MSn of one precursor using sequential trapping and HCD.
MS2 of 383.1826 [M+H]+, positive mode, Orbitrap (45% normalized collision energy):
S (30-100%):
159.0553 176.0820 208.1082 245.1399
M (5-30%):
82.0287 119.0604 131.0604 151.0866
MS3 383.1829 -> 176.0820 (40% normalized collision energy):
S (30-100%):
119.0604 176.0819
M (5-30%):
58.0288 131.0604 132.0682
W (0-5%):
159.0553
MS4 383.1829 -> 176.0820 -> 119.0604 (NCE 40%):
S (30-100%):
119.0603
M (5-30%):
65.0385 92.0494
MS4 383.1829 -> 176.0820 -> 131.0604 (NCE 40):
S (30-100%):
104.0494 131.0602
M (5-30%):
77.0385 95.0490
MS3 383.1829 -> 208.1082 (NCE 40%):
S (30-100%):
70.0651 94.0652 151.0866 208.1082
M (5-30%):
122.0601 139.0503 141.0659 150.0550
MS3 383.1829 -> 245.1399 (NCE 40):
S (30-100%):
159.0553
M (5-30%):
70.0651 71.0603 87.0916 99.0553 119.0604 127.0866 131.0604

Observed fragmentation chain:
C19H23N6O3+ -(C10H13N3O2)-> C9H10N3O+ -(C2H3NO)-> C7H7N2+
C19H23N6O3+ -(C10H13N3O2)-> C9H10N3O+ -(CH3NO)-> C8H7N2+
C19H23N6O3+ -(C9H9N3O)-> C10H14N3O2+
C19H23N6O3+ -(C6H6N2O2)-> C13H17N4O+
1. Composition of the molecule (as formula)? C19H22N6O3
2. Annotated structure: Cn1c(N2CCC(NC(=O)Cn3cnc4ccccc43)C2)cc(=O)n(C)c1=O
